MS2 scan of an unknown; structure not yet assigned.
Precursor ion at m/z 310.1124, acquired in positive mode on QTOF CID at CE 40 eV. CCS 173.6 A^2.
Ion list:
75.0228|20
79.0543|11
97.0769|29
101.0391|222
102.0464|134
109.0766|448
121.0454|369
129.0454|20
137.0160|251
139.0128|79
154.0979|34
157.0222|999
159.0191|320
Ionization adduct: [M+H]+. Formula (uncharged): C15H17ClFN3O. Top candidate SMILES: Cc1cc(C)n(CC(=O)NC(C)c2ccc(F)cc2Cl)n1.
